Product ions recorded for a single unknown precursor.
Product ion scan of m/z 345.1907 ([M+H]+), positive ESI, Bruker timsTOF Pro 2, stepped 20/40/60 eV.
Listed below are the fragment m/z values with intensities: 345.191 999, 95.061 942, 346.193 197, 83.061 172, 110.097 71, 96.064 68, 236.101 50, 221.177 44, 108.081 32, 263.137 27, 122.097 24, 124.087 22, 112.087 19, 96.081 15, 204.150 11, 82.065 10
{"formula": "C16H23F3N4O", "smiles": "Cn1ccnc1CN(C(=O)CCC(F)(F)F)C1CC12CCNCC2"}
